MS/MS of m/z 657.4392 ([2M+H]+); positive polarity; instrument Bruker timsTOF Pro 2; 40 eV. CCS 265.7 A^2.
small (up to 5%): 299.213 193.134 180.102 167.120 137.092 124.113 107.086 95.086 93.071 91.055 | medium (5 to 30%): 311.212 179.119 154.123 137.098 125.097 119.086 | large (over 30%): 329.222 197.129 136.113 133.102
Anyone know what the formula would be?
C20H28N2O2
Looking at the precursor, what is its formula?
C40H57N4O4+
Label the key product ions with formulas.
329.222 C20H29N2O2+; 197.129 C10H17N2O2+; 154.123 C9H16NO+; 136.113 C9H14N+; 133.102 C10H13+
Do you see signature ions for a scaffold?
91.055 = benzyl/tropylium
In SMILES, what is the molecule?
Cc1cccc(C(C)NC(=O)NCC23CC2COC32CCC2)c1C
